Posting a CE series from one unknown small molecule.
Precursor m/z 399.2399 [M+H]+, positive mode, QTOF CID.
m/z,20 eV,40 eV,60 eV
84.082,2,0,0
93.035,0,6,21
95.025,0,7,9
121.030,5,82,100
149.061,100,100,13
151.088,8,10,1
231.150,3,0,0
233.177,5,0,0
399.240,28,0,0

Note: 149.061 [C9H9O2+] is the top peak at low CE, replaced by 121.030 [C7H5O2+] once the energy is high.
formula	C22H30N4O3
smiles	CCOc1ccc(C(=O)N2CCC(NC(=O)c3cnn(CC(C)C)c3)CC2)cc1
